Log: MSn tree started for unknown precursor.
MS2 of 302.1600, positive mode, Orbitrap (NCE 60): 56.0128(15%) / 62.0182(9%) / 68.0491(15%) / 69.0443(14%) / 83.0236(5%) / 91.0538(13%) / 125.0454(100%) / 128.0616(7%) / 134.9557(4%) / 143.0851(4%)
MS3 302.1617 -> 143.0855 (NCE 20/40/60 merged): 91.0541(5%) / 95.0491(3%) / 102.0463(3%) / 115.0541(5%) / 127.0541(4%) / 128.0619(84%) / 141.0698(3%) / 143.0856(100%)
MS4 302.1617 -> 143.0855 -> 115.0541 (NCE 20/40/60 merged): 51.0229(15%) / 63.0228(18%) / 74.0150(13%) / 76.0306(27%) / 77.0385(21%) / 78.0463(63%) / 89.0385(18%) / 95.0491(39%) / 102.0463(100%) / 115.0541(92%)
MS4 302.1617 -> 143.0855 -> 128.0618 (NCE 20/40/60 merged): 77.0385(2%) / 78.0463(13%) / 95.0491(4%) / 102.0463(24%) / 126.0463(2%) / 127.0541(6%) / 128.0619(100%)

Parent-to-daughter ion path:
C15H20N5O2+ -(C4H9N5O2)-> C11H11+ -(C2H4)-> C9H7+
C15H20N5O2+ -(C4H9N5O2)-> C11H11+ -(CH3)-> C10H8+
Adduct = [M+H]+
Formula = C15H19N5O2
Smiles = Cn1nncc1NC(=O)N1CC(O)C(Cc2ccccc2)C1
